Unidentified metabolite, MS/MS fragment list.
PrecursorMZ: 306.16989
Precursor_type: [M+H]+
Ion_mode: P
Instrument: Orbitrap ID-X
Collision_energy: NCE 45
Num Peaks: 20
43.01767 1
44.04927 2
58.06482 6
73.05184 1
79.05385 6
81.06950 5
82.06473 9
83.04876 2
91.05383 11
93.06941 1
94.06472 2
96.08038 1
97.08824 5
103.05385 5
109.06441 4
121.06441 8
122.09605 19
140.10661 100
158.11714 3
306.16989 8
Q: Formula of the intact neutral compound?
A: C17H23NO4
Q: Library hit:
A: anisodamine
Q: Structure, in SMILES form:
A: CN1C2CC(OC(=O)C(CO)c3ccccc3)CC1C(O)C2
